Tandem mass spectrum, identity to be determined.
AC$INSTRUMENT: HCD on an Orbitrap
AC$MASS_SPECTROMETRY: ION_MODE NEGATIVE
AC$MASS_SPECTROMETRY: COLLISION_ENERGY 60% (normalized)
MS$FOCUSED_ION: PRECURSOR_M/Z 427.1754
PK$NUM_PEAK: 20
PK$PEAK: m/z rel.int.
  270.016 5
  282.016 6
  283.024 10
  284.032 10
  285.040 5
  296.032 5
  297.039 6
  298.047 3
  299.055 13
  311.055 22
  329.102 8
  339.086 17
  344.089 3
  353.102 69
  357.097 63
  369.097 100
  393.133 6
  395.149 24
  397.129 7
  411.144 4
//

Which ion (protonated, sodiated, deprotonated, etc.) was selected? [M-H]-
Neutral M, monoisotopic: 428.1835
Can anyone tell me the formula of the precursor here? C24H27O7-
Formula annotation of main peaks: 395.149 C23H23O6-; 357.097 C19H17O7-; 353.102 C20H17O6-; 339.086 C19H15O6-; 311.055 C17H11O6-
Identify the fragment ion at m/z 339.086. C19H15O6-
Neutral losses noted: CH4O (methanol) to 395.149
Top-ranked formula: C24H28O7
How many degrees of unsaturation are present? 11
Can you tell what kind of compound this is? Organoheterocyclic compounds > Benzopyrans
Anyone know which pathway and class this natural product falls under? Shikimates and Phenylpropanoids / Xanthones / Plant xanthones
Substructures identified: phenol, alcohol, methoxy, benzene ring, prenyl
Identify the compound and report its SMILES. COc1c(O)cc2oc3cc(O)c(CCC(C)(C)O)c(O)c3c(=O)c2c1CC=C(C)C
Substance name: Cratoxylone
Source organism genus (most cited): Garcinia
